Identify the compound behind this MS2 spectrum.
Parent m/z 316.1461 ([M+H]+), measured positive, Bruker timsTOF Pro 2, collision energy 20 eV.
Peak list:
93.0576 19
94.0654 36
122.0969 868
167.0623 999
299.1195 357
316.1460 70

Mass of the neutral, [M+H]+ basis: 316.1461 - 1.0073 = 315.1388 Da
There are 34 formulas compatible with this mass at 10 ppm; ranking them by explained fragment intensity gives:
C18H22NO2P 0.0 ppm, 100%
C17H18FN3O2 +1.6 ppm, 100%
C20H17N3O +5.3 ppm, 100%
C17H18FN3O2 and C20H17N3O explain the fragments about equally well. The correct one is C17H18FN3O2 (+1.6 ppm, RDBE 10).
Annotated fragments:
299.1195 C17H16FN2O2+, loss of ammonia (H3N)
167.0623 C8H8FN2O+, loss of C9H11NO
122.0969 C8H12N+, loss of C9H7FN2O2
94.0654 C6H8N+, loss of C11H11FN2O2
Assign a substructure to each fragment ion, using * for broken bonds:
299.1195 *C(=O)c1cc(NCC(=O)N(CC)c2ccccc2)ccc1F
167.0623 *CNc1ccc(F)c(C(N)=O)c1
122.0969 *N(CC)c1ccccc1
94.0654 *N(*)c1ccccc1
The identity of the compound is O=C(CNc1ccc(F)c(C(N)=O)c1)N(CC)c1ccccc1, formula C17H18FN3O2.
